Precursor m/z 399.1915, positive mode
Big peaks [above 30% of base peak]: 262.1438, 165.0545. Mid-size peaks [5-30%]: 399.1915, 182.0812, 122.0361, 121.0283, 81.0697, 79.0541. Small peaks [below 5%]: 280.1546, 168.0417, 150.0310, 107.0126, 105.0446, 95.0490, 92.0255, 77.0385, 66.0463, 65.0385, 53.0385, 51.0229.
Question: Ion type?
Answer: [M+H]+
Question: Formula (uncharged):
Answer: C22H26N2O5
Question: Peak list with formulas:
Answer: 262.1438 C15H20NO3+, 182.0812 C9H12NO3+, 165.0545 C9H9O3+, 122.0361 C7H6O2+, 81.0697 C6H9+
Question: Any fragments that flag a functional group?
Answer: 77.0385 = phenyl
Question: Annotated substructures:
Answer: amide, methoxy, carbamate, benzene ring
Question: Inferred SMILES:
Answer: COc1cccc(C(=O)NC2CCCC(OC(=O)Nc3ccccc3)C2)c1OC
Question: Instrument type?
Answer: Orbitrap ID-X, MSn scans merged into one pseudo-MS2
Question: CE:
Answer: stepped or merged NCE 15/20/40/60
